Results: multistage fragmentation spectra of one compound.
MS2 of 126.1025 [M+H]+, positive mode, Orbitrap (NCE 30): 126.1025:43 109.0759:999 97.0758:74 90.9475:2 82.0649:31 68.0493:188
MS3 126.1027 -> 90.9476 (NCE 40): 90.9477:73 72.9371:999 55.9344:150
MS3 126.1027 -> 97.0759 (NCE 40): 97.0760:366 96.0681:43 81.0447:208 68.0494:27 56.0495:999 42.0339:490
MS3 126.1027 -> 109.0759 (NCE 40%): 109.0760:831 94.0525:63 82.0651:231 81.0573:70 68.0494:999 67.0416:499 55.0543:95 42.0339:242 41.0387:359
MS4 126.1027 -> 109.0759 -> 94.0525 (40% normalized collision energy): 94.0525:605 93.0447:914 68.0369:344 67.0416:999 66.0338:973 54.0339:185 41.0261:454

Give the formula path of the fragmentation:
C6H12N3+ -(CH3N)-> C5H9N2+
C6H12N3+ -(H3N)-> C6H9N2+ -(CH3)-> C5H6N2+
1. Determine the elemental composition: C6H11N3
2. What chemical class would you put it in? Organic nitrogen compounds > Organonitrogen compounds > Amines
3. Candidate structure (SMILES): Cn1cnc(CCN)c1
4. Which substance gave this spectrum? 1-Methylhistamine
5. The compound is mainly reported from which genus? Homo
